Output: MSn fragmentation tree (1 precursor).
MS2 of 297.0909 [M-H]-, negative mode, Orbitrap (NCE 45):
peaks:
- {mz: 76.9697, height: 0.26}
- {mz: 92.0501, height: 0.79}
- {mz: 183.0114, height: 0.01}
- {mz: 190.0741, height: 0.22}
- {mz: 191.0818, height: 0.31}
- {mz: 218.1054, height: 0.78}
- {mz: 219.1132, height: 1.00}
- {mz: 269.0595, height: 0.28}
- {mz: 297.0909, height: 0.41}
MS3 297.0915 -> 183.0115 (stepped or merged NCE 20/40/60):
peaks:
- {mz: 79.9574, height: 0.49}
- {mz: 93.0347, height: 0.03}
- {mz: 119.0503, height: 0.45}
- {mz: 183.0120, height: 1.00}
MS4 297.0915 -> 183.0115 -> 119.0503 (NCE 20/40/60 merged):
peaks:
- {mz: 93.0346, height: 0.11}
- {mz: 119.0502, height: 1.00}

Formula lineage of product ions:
C13H17N2O4S- -(C5H10N2O)-> C8H7O3S- -(O2S)-> C8H7O-
1. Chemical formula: C13H18N2O4S
2. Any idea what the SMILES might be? CS(=O)(=O)Nc1ccc(C(=O)NCC2(O)CCC2)cc1
